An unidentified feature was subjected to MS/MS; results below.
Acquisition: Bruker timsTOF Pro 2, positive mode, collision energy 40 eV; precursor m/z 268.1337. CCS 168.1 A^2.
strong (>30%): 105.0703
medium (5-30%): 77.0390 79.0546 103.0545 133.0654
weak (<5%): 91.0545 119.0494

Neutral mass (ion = [M+H]+): 268.1337 - 1.0073 = 267.1264 Da.
We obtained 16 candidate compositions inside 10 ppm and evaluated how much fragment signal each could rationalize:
C17H17NO2 +1.9 ppm, 100%
C14H18FNO3 -2.4 ppm, 100%
C12H18ClN5 +5.1 ppm, 97%
C10H14FN7O +7.6 ppm, 100%
Rather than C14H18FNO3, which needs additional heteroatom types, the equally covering C17H17NO2 is selected (+1.9 ppm, RDBE 10).
Explaining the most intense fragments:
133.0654 C9H9O+, loss of C8H9NO
105.0703 C8H9+, loss of C9H9NO2
103.0545 C8H7+, loss of C9H11NO2
79.0546 C6H7+, loss of C11H11NO2
77.0390 C6H5+, loss of C11H13NO2; phenyl
Structural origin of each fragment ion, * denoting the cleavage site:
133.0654 *Cc1ccc2c(c1)COC2
79.0546 *c1ccccc1*
77.0390 *c1ccccc1*
What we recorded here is N-[(1,3-dihydro-2-benzofuran-5-yl)methyl]-2-methylbenzamide, with formula C17H17NO2 and SMILES Cc1ccccc1C(=O)NCc1ccc2c(c1)COC2.
